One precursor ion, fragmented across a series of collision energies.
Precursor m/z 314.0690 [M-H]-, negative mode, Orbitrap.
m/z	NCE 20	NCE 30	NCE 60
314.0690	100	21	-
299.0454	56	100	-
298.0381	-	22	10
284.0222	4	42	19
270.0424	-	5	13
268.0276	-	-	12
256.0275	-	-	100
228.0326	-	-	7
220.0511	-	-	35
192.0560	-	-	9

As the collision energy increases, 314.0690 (C16H13ClN3O2-) gives way to 256.0275 (C13H7ClN3O-) as the dominant ion.
FRAGMENTS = 299.0454 C15H10ClN3O2-, 298.0381 C15H9ClN3O2-, 284.0222 C14H7ClN3O2-, 270.0424 C14H9ClN3O-, 268.0276 C14H7ClN3O-, 256.0275 C13H7ClN3O-
FORMULA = C16H14ClN3O2
NAME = Tyrphostin
SMILES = COc1cc2ncnc(Nc3cccc(Cl)c3)c2cc1OC
